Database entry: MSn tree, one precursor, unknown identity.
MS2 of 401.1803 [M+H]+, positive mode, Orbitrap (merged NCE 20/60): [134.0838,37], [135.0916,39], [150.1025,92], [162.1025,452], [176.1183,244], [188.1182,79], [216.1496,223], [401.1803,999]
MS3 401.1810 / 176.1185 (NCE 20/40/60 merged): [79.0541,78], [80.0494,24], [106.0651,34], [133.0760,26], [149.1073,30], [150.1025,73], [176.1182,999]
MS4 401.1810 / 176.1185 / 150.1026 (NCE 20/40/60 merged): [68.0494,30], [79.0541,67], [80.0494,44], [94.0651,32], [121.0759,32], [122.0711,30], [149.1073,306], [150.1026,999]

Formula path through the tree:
C21H26FN4OS+, minus C11H12FNOS gives C10H14N3+, minus C2H2 gives C8H12N3+
Q: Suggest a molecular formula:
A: C21H25FN4OS
Q: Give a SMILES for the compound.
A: O=C(CSc1ccc(F)cc1)NC1CCN(c2cc3c(nn2)CCCC3)CC1
